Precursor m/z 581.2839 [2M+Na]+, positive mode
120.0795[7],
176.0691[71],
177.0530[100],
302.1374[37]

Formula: C15H21NO4
Smiles: C(=O)(O)C1(NC(=O)c2cc(C)c(CC)o2)CCCCC1
Instrument: Bruker timsTOF Pro 2
Collision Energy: 60 eV
Ccs: 252.0
